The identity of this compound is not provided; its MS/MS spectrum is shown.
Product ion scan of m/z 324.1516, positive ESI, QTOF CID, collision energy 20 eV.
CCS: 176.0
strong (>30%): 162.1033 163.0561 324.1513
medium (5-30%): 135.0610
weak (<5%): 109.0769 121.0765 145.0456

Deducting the [M+H]+ adduct from the precursor gives 324.1516 - 1.0073 = 323.1443 Da.
Entry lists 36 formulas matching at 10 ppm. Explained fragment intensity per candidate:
C16H19F2N3O2 -0.6 ppm, 100%
C19H18FN3O +2.9 ppm, 100%
C12H15F2N9 +7.7 ppm, 100%
The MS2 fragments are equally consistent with C19H18FN3O and with C12H15F2N9; C19H18FN3O is the formula (+2.9 ppm, RDBE 12).
Given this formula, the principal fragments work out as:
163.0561 C10H8FO+, loss of C9H11N3
145.0456 C10H6F+, loss of C9H13N3O
135.0610 C9H8F+, loss of C10H11N3O
121.0765 C7H9N2+, loss of C12H10FNO
Fragments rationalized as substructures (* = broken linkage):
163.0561 *C(=O)C1CC1c1cccc(F)c1
135.0610 *C1CC1c1cccc(F)c1
121.0765 *CN(*)Cc1ccccn1
So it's N#CCCN(Cc1ccccn1)C(=O)C1CC1c1cccc(F)c1, which fits C19H18FN3O.
